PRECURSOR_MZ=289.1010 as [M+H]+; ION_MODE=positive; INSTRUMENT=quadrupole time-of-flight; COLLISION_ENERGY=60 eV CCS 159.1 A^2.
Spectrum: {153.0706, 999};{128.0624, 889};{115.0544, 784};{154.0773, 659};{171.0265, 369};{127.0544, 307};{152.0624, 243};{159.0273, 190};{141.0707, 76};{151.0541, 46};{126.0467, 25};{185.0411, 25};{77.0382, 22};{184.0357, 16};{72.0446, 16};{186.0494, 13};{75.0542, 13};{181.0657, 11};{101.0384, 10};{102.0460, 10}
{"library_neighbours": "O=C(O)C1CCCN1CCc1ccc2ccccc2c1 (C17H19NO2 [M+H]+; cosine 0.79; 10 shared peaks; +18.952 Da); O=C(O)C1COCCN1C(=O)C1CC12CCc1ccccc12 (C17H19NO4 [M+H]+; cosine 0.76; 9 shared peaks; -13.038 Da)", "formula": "C15H16N2O2S", "fragments": "171.0265 C11H7S+, 159.0273 C10H7S+, 128.0624 C10H8+, 127.0544 C10H7+", "smiles": "CNC(=O)NC(=O)C(C)Sc1ccc2ccccc2c1"}
